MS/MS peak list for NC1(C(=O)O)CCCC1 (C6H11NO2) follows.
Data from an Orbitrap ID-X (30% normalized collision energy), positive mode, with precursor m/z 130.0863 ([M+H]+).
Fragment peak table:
HIGH, > 30 %: [84.0806]
MID, 5–30 %: [67.0541]
LOW, ≤ 5 %: [84.0444]
